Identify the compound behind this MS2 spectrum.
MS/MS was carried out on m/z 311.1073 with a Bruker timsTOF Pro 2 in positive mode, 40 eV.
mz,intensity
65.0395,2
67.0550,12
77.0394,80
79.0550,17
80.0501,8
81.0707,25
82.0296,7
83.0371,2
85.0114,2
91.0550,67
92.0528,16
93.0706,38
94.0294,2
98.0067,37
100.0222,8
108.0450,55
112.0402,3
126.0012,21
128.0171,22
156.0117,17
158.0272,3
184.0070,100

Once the [M+H]+ adduct is accounted for, M = 311.1073 - 1.0073 = 310.1000 Da.
Candidates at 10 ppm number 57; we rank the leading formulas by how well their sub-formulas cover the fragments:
C14H18N2O4S +4.2 ppm, 100%
C9H19ClN6O2S +6.9 ppm, 100%
C12H20F2N2OS2 +4.9 ppm, 96%
C11H19FN2O5S +0.5 ppm, 82%
C12H15FN6OS -3.8 ppm, 81%
Parsimony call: C14H18N2O4S (+4.2 ppm, RDBE 7) beats C9H19ClN6O2S, which covers the fragments equally but needs more heteroatom kinds.
The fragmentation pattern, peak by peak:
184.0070 C7H6NO3S+, loss of C7H13NO
128.0171 C5H6NOS+, loss of C9H13NO3
126.0012 C5H4NOS+, loss of C9H15NO3
108.0450 C6H6NO+, loss of C8H13NO3S
98.0067 C4H4NS+, loss of C10H15NO4
93.0706 C7H9+, loss of C7H10N2O4S
91.0550 C7H7+, loss of C7H12N2O4S
81.0707 C6H9+, loss of C8H10N2O4S
77.0394 C6H5+, loss of C8H14N2O4S
Substructure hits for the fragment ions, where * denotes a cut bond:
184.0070 *C(=O)c1ncccc1S(C)(=O)=O
108.0450 *C(=O)c1ncccc1*
This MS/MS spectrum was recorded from CS(=O)(=O)c1cccnc1C(=O)NC1CC2(CCOC2)C1, which has the formula C14H18N2O4S.
Isomers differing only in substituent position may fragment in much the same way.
